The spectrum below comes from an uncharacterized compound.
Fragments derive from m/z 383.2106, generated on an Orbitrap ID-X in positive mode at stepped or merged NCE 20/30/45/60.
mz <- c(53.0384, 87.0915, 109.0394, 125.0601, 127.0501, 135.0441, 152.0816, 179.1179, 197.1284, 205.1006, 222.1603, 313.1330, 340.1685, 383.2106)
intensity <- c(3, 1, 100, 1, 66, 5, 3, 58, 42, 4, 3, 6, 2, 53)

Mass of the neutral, [M+H]+ basis: 383.2106 - 1.0073 = 382.2033 Da
Within 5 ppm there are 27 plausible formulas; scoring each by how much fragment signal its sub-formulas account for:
C12H31N8O2PS +1.3 ppm, 96%
C18H30N4O3S -1.4 ppm, 100%
C11H27FN10O2S +2.6 ppm, 95%
C18H27FN4O4 +4.4 ppm, 96%
Formula C18H30N4O3S matches the most product ion signal (-1.4 ppm, 6 rings plus double bonds).
Annotated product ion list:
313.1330 C13H21N4O3S+, loss of C5H10
205.1006 C8H17N2O2S+, loss of C10H14N2O
179.1179 C10H15N2O+, loss of C8H16N2O2S
109.0394 C5H5N2O+, loss of C13H26N2O2S
Cleaved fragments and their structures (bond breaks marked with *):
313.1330 *n1nc(C(=O)N2CCN(C3CCS(=O)(=O)C3)CC2)cc1C
205.1006 *N1CCN(C2CCS(=O)(=O)C2)CC1
179.1179 *C(=O)c1cc(C)n(C(CC)CC)n1
109.0394 *C(=O)c1cc(C)n(*)n1
The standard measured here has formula C18H30N4O3S and structure CCC(CC)n1nc(C(=O)N2CCN(C3CCS(=O)(=O)C3)CC2)cc1C.
